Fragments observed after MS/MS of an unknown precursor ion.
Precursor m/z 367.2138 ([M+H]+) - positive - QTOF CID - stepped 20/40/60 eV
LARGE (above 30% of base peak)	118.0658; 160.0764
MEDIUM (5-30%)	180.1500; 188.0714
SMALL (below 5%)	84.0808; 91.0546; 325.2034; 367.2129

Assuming [M+H]+, subtracting the adduct gives 367.2138 - 1.0073 = 366.2065 Da for the neutral.
Elemental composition C21H26N4O2 (+2.6 ppm, RDBE 11), picked from 41 formulas within 10 ppm.
Major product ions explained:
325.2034 C19H25N4O+, loss of ketene (C2H2O)
188.0714 C11H10NO2+, loss of C10H17N3
180.1500 C10H18N3+, loss of C11H9NO2
160.0764 C10H10NO+, loss of C11H17N3O
118.0658 C8H8N+, loss of C13H19N3O2
91.0546 C7H7+, loss of C14H20N4O2; benzyl/tropylium
The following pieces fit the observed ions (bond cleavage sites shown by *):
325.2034 *N1c2ccccc2CC1C(=O)N1CCC(c2cnn(CC)c2)CC1
188.0714 *C(=O)C1Cc2ccccc2N1C(C)=O
180.1500 *N1CCC(c2cnn(CC)c2)CC1
160.0764 *C1Cc2ccccc2N1C(C)=O
Solution: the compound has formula C21H26N4O2 and SMILES C1CC(c2cnn(CC)c2)CCN1C(=O)C1Cc2ccccc2N1C(C)=O.
